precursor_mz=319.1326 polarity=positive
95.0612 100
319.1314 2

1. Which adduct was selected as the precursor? [M+H]+
2. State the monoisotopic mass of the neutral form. 318.1247
3. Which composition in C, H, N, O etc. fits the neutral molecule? C16H19ClN4O
4. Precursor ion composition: C16H20ClN4O+
5. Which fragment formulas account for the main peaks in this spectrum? 95.0612 C5H7N2+
6. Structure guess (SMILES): Clc1ccc(NCc2cncn2C)c(C(=O)N2CCCC2)c1
7. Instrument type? Bruker timsTOF Pro 2
8. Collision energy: 20 eV
9. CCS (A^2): 177.0
